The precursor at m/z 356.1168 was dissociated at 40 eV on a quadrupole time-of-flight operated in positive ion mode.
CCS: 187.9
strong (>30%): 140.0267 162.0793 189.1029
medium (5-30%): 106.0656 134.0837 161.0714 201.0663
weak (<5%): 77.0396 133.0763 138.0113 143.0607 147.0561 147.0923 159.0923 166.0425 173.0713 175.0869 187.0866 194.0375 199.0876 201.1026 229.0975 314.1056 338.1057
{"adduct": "[M+H]+", "formula": "C19H18ClN3O2", "smiles": "O=C1CCc2ccc(NC3CCN(c4ccccc4Cl)C3=O)cc2N1"}
